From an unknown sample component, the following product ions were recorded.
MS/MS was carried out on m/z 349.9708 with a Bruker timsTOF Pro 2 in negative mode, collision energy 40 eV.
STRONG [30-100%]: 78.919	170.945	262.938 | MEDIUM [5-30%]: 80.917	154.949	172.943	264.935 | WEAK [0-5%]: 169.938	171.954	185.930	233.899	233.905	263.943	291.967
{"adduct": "[M-H]-", "neutral_mass": "350.9776", "precursor_ion": "C11H13BrNO5S-", "fragments": "262.938 C8H8BrO3S-; 170.945 C6H4BrO-; 154.949 C6H4Br-; 78.919 Br-", "diagnostic_ions": "78.919 = bromide", "formula": "C11H14BrNO5S", "rdbe": "5", "groups": "carboxylic acid, sulfonamide, benzene ring, aryl bromide", "smiles": "CCOc1ccc(S(=O)(=O)N(C)CC(=O)O)cc1Br"}
